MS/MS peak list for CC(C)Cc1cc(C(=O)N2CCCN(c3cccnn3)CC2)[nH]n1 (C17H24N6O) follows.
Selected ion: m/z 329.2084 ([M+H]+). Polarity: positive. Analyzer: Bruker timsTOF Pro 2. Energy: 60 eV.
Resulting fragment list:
Tall (> 30 %) at m/z 151.087 [C8H11N2O+].
Medium (5–30 %) at m/z 80.037 [C4H4N2+] 81.045 [C4H5N2+] 108.033 108.056 [C5H6N3+] 122.072 [C6H8N3+] 136.088 [C7H10N3+] 150.103 [C8H12N3+].
Short (≤ 5 %) at m/z 95.061 [C5H7N2+] 96.056 [C4H6N3+] 134.072 [C7H8N3+] 162.103 [C9H12N3+].
CCS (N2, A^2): 178.8
